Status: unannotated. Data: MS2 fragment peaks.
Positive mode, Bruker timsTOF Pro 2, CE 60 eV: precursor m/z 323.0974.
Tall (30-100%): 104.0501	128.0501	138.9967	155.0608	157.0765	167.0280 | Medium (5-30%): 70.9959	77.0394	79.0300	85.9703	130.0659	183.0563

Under [M+H]+, neutral M equals 323.0974 - 1.0073 = 322.0901 Da.
Entry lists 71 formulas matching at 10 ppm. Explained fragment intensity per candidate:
C14H15FN4O2S +0.5 ppm, 100%
C15H19N2O2PS -1.1 ppm, 100%
C17H14N4OS +4.0 ppm, 100%
Equal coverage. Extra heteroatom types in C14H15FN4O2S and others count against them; C17H14N4OS stands (+4.0 ppm, RDBE 13).
Formulas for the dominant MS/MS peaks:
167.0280 C7H7N2OS+, loss of C10H8N2
157.0765 C10H9N2+, loss of C7H6N2OS
155.0608 C10H7N2+, loss of C7H8N2OS
138.9967 C5H3N2OS+, loss of C12H12N2
77.0394 C6H5+, loss of C11H10N4OS; phenyl
The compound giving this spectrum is N-(4-cyclopropyl-1,3-thiazol-2-yl)-2-phenylpyrimidine-5-carboxamide, C17H14N4OS, SMILES O=C(Nc1nc(C2CC2)cs1)c1cnc(-c2ccccc2)nc1.
